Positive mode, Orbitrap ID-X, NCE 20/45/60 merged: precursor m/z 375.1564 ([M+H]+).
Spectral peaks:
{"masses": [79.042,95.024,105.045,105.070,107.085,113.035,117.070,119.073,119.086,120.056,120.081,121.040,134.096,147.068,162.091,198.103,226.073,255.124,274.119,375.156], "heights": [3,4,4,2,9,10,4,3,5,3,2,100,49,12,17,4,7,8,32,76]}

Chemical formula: C20H18N6O2. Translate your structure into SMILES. Cc1ccc(C)c(NC(=O)Cn2cnc(-c3noc(-c4ccncc4)n3)c2)c1.
